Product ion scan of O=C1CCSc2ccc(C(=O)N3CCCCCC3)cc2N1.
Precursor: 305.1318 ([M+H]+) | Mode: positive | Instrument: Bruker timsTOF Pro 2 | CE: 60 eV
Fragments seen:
big peaks (>30%): m/z 117.058 [C8H7N+] 122.006 [C6H4NS+] 124.022 [C6H6NS+] 136.022 [C7H6NS+] 151.022 [C8H7OS+] 152.018 [C7H6NOS+] 206.028 [C10H8NO2S+]
CCS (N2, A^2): 175.7
